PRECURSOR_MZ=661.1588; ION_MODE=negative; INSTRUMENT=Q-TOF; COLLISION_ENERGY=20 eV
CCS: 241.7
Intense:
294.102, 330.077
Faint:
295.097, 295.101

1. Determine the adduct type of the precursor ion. [2M-H]-
2. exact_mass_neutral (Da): 331.0836
3. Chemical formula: C15H14ClN5O2
4. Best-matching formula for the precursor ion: C30H27Cl2N10O4-
